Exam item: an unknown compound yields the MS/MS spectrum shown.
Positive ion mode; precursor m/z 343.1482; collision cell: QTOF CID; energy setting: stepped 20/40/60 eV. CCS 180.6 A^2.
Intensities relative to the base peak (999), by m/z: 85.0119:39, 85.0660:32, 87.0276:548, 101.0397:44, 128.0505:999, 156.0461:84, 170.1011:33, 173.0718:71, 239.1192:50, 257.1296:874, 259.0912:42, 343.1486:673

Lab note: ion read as [M+H]+, so M = 343.1482 - 1.0073 = 342.1409 Da.
Formula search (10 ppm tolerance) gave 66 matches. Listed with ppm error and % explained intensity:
C16H23FN2O3S -1.2 ppm, 100%
C11H24ClFN6OS +1.3 ppm, 100%
C19H22N2O2S +2.1 ppm, 100%
C9H20F2N8O2S +3.3 ppm, 100%
Coverage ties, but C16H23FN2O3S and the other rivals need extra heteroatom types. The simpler C19H22N2O2S is right (+2.1 ppm; RDBE 10).
Fragment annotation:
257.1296 C15H17N2O2+, loss of C4H6S
173.0718 C10H9N2O+, loss of C9H14OS
156.0461 C7H10NOS+, loss of C12H13NO
128.0505 C9H6N+, loss of C10H17NO2S
87.0276 C4H7S+, loss of C15H16N2O2
The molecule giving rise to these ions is O=C(c1ccc2ccccc2n1)N(CC1CCCO1)C1CCSC1 (C19H22N2O2S).
